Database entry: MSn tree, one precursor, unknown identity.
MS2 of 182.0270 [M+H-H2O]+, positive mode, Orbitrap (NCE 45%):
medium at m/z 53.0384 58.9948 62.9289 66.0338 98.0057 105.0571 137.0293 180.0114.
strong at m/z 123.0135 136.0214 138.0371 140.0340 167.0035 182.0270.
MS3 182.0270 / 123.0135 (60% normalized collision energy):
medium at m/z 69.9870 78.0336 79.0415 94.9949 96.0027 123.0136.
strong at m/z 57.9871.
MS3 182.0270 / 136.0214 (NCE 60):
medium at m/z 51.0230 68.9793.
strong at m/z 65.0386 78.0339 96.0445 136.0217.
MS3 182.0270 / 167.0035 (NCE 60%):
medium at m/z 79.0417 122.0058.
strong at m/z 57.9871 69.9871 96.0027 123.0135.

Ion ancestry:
C8H8NO2S+, minus C2H3O2 gives C6H5NS+
C8H8NO2S+, minus CH2O2 gives C7H6NS+
C8H8NO2S+, minus CH3 gives C7H5NO2S+
Question: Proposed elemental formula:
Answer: C8H9NO3S
Question: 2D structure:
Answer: O=C(O)c1cnc(C2CCCO2)s1
Question: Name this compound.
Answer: 2-(oxolan-2-yl)-1,3-thiazole-5-carboxylic acid
